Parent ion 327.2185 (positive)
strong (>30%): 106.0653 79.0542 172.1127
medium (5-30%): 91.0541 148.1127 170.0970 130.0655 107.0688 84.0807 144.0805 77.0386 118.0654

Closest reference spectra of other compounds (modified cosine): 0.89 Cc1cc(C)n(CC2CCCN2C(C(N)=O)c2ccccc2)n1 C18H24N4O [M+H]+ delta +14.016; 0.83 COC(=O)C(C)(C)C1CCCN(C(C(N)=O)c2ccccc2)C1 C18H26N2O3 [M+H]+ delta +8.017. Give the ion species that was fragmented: [M+H]+. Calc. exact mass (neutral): 326.2107. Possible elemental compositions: C11H28ClFN8 (+0.8 ppm), C19H26N4O (+1.7 ppm), C16H27FN4O2 (-1.8 ppm), C13H28F2N4O3 (-5.3 ppm), C12H31N4O4P (+9.0 ppm); 21 CHNOPSFCl formulas within 10 ppm. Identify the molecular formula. C19H26N4O. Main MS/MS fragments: 172.1127 C12H14N+; 106.0653 C7H8N+; 79.0542 C6H7+. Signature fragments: 91.0541 = benzyl/tropylium; 77.0386 = phenyl. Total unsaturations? 9. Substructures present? amide, tertiary amine, benzene ring, pyrrolidine, pyrazole. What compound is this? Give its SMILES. CC(C)NC(=O)C(c1ccccc1)N1CCCC1Cn1cccn1. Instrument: Bruker timsTOF Pro 2. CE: 60 eV. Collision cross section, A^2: 177.0.
